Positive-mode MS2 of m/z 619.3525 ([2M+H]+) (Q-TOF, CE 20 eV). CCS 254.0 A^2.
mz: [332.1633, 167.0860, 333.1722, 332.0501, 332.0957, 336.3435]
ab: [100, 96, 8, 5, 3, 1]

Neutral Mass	309.1729
Formula	C20H23NO2
Smiles	O=C(COC(c1ccccc1)c1ccccc1)NC1CCCC1
Name	N-cyclopentyl-2-(diphenylmethoxy)acetamide
